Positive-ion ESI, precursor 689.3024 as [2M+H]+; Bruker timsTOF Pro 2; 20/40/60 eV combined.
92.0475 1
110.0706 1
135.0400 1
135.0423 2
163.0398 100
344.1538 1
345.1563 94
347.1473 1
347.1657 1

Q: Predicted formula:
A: C17H20N4O4
Q: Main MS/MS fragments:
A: 345.1563 C17H21N4O4+, 163.0398 C9H7O3+
Q: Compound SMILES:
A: COC1CN(C(=O)c2ccc3c(c2)OCCO3)CC1c1cn(C)nn1
